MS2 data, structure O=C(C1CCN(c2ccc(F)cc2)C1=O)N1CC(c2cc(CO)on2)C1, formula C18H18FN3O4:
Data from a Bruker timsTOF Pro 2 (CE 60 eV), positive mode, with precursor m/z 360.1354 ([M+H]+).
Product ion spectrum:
80.050:14[C5H6N+] 95.030:34[C6H4F+] 108.044:8[C6H6NO+] 109.046:14[C7H6F+] 122.041:100[C7H5FN+] 123.062:8[C8H8F+] 126.056:54 130.066:12 135.049:34[C8H6FN+] 150.072:49[C9H9FN+] 178.067:35[C10H9FNO+] 206.062:37[C11H9FNO2+]
